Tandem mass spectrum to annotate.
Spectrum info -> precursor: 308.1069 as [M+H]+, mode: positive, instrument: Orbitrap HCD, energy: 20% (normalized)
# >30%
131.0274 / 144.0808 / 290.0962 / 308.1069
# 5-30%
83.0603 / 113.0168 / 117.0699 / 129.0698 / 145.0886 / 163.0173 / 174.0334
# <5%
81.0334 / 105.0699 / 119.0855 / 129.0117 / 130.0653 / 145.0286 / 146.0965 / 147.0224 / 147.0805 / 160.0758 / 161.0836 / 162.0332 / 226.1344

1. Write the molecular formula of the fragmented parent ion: C14H18N3O3S+
2. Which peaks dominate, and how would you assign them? 290.0962 C14H16N3O2S+, 145.0886 C10H11N+, 144.0808 C10H10N+
3. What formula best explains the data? C14H17N3O3S
4. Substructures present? sulfonamide; benzene ring; imidazole
5. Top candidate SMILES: Cn1cnc(S(=O)(=O)NCC2Cc3ccccc3CO2)c1
